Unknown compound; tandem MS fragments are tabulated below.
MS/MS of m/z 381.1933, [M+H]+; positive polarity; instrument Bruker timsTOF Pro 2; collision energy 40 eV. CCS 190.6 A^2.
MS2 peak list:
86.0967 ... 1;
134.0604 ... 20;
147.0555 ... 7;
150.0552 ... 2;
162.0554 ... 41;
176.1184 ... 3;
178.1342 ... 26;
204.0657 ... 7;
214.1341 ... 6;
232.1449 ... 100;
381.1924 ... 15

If [M+H]+ is correct, the neutral compound is 381.1933 - 1.0073 = 380.1860 Da.
At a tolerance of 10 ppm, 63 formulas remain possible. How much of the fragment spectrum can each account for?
C18H25FN4O4 +0.1 ppm, 100%
C19H29N2O4P -1.2 ppm, 100%
C14H24N10OS +1.3 ppm, 100%
C20H29ClN2O3 -1.7 ppm, 100%
C21H24N4O3 +3.1 ppm, 100%
Rather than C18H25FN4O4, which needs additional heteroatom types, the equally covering C21H24N4O3 is selected (+3.1 ppm, RDBE 12).
Can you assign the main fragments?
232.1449 C13H18N3O+, loss of C8H7NO2
214.1341 C13H16N3+, loss of C8H9NO3
204.0657 C11H10NO3+, loss of C10H15N3
178.1342 C10H16N3+, loss of C11H9NO3
162.0554 C9H8NO2+, loss of C12H17N3O
147.0555 C8H7N2O+, loss of C13H18N2O2
134.0604 C8H8NO+, loss of C13H17N3O2
Structure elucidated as O=C(CCN1C(=O)COc2ccccc21)Nc1cnccc1N1CCCCC1; its formula is C21H24N4O3.
